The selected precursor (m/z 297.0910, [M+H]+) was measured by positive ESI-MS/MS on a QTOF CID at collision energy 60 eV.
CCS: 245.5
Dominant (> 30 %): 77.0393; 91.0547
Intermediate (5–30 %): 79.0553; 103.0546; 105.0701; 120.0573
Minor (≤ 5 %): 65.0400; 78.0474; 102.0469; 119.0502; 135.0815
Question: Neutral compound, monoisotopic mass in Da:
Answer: 296.0831
Question: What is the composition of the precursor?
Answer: C13H17N2O4S+
Question: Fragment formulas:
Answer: 120.0573 C8H8O+, 119.0502 C8H7O+, 105.0701 C8H9+, 103.0546 C8H7+, 91.0547 C7H7+, 77.0393 C6H5+
Question: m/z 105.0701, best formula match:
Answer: C8H9+
Question: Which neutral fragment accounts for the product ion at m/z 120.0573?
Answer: C5H9N2O3S
Question: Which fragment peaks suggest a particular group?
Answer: 77.0393 = phenyl
Question: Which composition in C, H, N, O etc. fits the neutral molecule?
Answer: C13H16N2O4S
Question: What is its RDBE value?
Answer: 7
Question: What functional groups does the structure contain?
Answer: methoxy; aniline nitrogen; sulfonamide; benzene ring
Question: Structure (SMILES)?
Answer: COc1c(C)cc(C)cc1S(=O)(=O)Nc1cnoc1C
